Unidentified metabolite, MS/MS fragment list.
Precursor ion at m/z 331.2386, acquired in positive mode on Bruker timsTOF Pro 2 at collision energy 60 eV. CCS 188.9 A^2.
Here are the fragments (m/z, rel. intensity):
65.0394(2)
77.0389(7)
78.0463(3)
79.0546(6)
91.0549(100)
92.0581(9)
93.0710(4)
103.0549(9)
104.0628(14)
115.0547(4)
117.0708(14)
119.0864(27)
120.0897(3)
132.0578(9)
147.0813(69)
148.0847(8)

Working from [M+H]+: M = 331.2386 - 1.0073 = 330.2313 Da.
Candidates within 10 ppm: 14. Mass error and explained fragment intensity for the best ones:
C20H30N2O2 +1.8 ppm, 91%
C13H27FN8O +6.5 ppm, 57%
C16H26N8 +9.9 ppm, 63%
The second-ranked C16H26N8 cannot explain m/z 147.0813, whereas C20H30N2O2 assigns it as C10H11O+.
Final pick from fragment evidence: C20H30N2O2, at +1.8 ppm, RDBE 7.
Top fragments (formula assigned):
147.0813 C10H11O+, loss of C10H20N2O
119.0864 C9H11+, loss of C11H20N2O2
117.0708 C9H9+, loss of C11H22N2O2
104.0628 C8H8+, loss of C12H23N2O2
91.0549 C7H7+, loss of C13H24N2O2; benzyl/tropylium
Spectrum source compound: CC(C)C(=O)NCC1CCCN(C(=O)c2ccc(C(C)C)cc2)C1, C20H30N2O2.
